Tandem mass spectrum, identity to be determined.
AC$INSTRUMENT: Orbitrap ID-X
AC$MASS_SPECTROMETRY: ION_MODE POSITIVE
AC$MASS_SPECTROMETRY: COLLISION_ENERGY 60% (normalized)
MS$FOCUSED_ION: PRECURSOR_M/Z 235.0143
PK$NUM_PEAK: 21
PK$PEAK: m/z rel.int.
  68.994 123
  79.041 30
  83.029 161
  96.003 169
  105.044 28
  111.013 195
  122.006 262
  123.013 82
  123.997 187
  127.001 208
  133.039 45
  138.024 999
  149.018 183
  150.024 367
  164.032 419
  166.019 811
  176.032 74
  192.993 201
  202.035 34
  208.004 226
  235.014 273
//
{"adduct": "[M+H]+", "neutral_mass": "234.0075", "precursor_ion": "C8H6F3N2OS+", "fragments": "166.019 C7H6N2OS+, 150.024 C7H6N2S+, 138.024 C6H6N2S+", "formula": "C8H5F3N2OS", "rdbe": "6", "class": "Organoheterocyclic compounds > Benzothiazoles", "groups": "benzene ring, thiazole, trifluoromethyl", "smiles": "Nc1nc2ccc(OC(F)(F)F)cc2s1", "name": "riluzole"}
